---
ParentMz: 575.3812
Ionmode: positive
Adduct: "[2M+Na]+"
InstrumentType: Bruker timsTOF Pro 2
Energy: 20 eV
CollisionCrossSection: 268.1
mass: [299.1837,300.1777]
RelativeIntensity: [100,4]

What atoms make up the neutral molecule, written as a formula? C15H24N4O
Peak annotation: 299.1837 C15H24N4NaO+
